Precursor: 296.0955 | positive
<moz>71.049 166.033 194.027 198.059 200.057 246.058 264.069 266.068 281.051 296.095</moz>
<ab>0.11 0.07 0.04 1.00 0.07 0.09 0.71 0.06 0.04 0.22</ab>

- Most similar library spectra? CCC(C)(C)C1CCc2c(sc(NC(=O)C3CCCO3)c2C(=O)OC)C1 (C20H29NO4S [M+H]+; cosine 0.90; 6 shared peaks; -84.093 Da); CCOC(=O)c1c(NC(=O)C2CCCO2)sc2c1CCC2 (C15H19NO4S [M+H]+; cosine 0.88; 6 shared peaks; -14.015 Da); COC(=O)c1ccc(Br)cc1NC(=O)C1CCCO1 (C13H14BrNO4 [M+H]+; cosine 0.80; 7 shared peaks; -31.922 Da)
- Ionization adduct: [M+H]+
- Mass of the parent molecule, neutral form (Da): 295.0878
- Chemical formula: C14H17NO4S
- Give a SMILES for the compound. c1(NC(=O)C2CCCO2)sc2c(c1C(=O)OC)CCC2
- MS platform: Bruker timsTOF Pro 2
- Collision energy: 20 eV
- Collision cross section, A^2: 162.8
